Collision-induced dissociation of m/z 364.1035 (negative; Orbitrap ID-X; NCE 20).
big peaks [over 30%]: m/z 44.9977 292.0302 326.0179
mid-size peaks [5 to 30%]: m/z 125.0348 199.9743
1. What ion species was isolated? [M+Cl]-
2. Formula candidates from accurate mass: C18H17F2N3O (+0.4 ppm), C10H19ClF3N7 (-0.5 ppm), C20H21ClFN (-1.7 ppm), C10H24FN5O2S2 (-4.4 ppm); 24 CHNOPSFCl formulas within 5 ppm
3. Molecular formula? C18H17F2N3O
4. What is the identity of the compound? 3,4-DIFLUORO-N-{[1-(PROPAN-2-YL)-1H-INDAZOL-3-YL]METHYL}BENZAMIDE
5. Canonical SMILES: CC(C)n1nc(CNC(=O)c2ccc(F)c(F)c2)c2ccccc21
